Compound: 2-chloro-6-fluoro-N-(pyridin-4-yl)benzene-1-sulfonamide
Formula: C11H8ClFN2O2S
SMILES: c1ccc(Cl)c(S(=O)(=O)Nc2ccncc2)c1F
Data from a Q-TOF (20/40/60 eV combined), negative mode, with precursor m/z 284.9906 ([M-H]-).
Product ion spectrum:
S, > 30 %: m/z 165.046	201.023	284.992 [C11H7ClFN2O2S-]
M, 5–30 %: m/z 92.038 [C5H4N2-]	221.029	264.985 [C11H6ClN2O2S-]
W, ≤ 5 %: m/z 123.996
